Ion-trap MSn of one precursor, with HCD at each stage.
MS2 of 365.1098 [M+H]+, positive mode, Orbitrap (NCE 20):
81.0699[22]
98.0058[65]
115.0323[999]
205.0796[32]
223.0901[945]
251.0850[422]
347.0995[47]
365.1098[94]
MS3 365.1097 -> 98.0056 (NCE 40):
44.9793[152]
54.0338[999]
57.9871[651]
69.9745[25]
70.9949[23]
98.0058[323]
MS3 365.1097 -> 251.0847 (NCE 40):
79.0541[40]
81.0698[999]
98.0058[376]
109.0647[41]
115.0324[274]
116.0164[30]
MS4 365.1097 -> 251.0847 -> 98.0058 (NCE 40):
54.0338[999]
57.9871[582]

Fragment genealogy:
C16H21N4O2S2+ -(C12H17N3O2S)-> C4H4NS+
C16H21N4O2S2+ -(C4H6N2S)-> C12H15N2O2S+ -(C8H11NO2)-> C4H4NS+
Q: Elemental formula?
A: C16H20N4O2S2
Q: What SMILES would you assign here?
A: O=C(NCc1nccs1)C1CCC(C(=O)NCc2nccs2)CC1
